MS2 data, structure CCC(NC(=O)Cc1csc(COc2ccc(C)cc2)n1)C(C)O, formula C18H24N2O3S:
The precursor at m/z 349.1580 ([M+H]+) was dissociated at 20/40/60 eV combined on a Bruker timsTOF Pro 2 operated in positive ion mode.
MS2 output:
86.0977 19
110.0070 9
111.0147 18
112.0222 8
137.0178 6
138.0018 6
138.0254 9
139.0113 7
155.0281 3
218.0645 8
223.0910 6
224.0988 46
242.1092 6
245.0751 5
246.0631 3
264.0693 3
331.1488 100
349.1590 6
